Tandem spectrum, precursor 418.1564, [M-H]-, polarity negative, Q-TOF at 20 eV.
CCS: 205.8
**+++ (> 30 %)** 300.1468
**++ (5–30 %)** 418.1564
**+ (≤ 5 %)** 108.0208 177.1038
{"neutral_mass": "419.1627", "formula": "C19H25N5O4S", "smiles": "COc1ccccc1N1CCN(C(=O)Nc2ccnn2C2CCS(=O)(=O)C2)CC1"}
